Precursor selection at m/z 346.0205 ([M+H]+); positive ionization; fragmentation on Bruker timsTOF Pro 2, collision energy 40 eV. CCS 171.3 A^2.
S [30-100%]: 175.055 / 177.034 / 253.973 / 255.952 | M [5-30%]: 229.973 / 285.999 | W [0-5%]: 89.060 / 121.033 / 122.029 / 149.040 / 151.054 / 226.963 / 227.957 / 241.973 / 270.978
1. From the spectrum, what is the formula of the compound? C12H13BrFN3O3
2. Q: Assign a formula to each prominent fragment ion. 285.999 C10H10BrFN3O+, 255.952 C8H4BrFN3O+, 253.973 C9H6BrFN3+, 229.973 C7H6BrFN3+, 227.957 C7H4BrFN3+
3. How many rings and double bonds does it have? 7
4. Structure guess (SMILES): c1(Br)cc2nc(NC(=O)C(COC)OC)[nH]c2cc1F
